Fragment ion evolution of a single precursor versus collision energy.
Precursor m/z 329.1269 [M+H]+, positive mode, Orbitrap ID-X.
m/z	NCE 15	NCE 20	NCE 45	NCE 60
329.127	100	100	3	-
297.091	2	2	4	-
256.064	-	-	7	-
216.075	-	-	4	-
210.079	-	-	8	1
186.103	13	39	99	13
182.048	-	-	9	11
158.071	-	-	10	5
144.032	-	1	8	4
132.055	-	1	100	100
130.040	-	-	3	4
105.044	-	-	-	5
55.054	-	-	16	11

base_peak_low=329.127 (C16H18ClN6+); base_peak_high=132.055 (C7H6N3+)
{"fragments": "186.103 C11H12N3+; 182.048 C8H9ClN3+; 158.071 C9H8N3+; 132.055 C7H6N3+; 55.054 C4H7+", "formula": "C16H17ClN6", "smiles": "CN(c1ncc(Cl)cn1)C1CCN(c2ccnc(C#N)c2)CC1"}
